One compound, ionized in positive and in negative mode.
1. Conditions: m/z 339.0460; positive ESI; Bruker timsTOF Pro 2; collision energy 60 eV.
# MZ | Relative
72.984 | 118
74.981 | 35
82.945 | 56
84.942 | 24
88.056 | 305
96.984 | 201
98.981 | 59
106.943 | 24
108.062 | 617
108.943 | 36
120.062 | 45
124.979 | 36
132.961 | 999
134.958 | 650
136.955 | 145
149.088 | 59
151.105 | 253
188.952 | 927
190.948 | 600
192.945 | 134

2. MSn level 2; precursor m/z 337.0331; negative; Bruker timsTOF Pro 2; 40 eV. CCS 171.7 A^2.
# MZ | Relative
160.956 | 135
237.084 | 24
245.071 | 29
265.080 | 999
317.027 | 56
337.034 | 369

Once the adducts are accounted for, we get 338.0387 from 339.0460 as [M+H]+, 338.0404 from 337.0331 as [M-H]-.
formula: C13H14Cl2F2N2O2
fragments: from the [M+H]+ precursor, 188.952 C7H3Cl2O2+; 151.105 C6H13F2N2+; 108.062 C4H8F2N+; 96.984 C5H2Cl+; 88.056 C4H7FN+
smiles: C(C(F)F)N1CCN(C(=O)c2c(O)cc(Cl)cc2Cl)CC1
